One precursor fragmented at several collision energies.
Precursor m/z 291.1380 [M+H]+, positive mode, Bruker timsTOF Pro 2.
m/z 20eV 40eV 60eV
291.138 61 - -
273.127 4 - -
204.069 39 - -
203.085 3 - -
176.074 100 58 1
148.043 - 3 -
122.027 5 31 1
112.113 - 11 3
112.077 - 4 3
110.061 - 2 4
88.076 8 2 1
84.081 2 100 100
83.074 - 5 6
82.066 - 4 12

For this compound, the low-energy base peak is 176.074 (C7H14NO2S+) and the high-energy base peak is 84.081 (C5H10N+).
Fragments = 204.069 C8H14NO3S+, 176.074 C7H14NO2S+, 122.027 C3H8NO2S+, 112.113 C7H14N+, 84.081 C5H10N+, 82.066 C5H8N+
Formula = C12H22N2O4S
Smiles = CCS(=O)(=O)N1CCCC(C(=O)NC2CC(O)C2)C1
